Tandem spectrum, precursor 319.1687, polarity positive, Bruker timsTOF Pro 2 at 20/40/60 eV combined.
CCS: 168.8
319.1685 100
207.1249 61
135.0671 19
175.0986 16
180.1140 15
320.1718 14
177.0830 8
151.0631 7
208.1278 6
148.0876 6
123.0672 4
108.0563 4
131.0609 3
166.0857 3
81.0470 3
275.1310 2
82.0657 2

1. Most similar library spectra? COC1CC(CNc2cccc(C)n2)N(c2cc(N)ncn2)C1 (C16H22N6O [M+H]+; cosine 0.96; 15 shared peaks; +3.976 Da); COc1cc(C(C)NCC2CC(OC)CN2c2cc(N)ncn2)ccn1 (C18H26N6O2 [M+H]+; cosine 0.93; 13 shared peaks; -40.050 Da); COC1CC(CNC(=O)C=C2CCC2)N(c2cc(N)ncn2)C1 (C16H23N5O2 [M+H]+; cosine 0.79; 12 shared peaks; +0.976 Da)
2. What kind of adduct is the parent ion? [M+H]+
3. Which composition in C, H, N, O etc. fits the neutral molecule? C15H19FN6O
4. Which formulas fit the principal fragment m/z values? 207.1249 C10H15N4O+; 180.1140 C9H14N3O+; 177.0830 C10H10FN2+; 166.0857 C7H10N4O+; 151.0631 C6H7N4O+
5. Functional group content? methoxy; pyridine; pyrrolidine; pyrimidine; aryl fluoride
6. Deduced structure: COC1CC(CNc2ncccc2F)N(c2cc(N)ncn2)C1
